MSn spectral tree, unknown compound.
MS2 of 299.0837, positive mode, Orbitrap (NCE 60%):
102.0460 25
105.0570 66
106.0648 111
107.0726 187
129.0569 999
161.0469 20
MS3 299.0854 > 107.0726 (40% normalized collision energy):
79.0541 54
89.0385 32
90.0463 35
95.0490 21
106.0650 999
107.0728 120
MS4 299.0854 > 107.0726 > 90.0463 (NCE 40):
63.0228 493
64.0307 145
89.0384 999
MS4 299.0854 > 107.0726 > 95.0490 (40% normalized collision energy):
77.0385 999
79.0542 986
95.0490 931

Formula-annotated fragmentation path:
C16H15N2O2S+ -(C9H6NO2S)-> C7H9N+ -(H3N)-> C7H6+
Question: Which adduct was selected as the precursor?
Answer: [M+H]+
Question: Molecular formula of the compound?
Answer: C16H14N2O2S
Question: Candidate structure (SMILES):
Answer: Cc1ccccc1NS(=O)(=O)c1cccc2ncccc12
